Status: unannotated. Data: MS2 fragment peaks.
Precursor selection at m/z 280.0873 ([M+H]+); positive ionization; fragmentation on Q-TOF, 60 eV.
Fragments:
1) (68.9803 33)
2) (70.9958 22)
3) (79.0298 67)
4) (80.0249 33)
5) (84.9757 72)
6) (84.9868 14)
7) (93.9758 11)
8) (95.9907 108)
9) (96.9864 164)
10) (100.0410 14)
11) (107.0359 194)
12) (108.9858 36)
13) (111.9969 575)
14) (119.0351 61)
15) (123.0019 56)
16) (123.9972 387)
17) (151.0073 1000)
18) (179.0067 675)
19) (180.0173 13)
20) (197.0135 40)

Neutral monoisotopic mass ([M+H]+): 280.0873 - 1.0073 = 279.0800 Da
30 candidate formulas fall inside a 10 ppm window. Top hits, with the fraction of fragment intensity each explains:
C11H13N5O2S +3.7 ppm, 100%
C10H15ClFN3O3 +5.1 ppm, 77%
C9H15FN3O4P +5.7 ppm, 77%
C13H11F2N3O2 -6.8 ppm, 88%
C14H15FNO2P -8.7 ppm, 90%
The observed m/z 95.9907 matches C4H2NS+, which is contained in C11H13N5O2S and absent from C14H15FNO2P.
Note: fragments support C11H13N5O2S best. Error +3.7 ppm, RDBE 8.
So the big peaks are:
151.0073 C5H3N4S+, loss of C6H11NO2
123.0019 C5H3N2S+, loss of C6H11N3O2
108.9858 C4HN2S+, loss of C7H13N3O2
96.9864 C3HN2S+, loss of C8H13N3O2
95.9907 C4H2NS+, loss of C7H12N4O2
68.9803 C3HS+, loss of C8H13N5O2
Cleavage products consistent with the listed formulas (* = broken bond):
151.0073 *c1csc(-c2nnc[nH]2)n1
The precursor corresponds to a C11H13N5O2S species with structure COC1CCN(C(=O)c2csc(-c3nnc[nH]3)n2)C1.
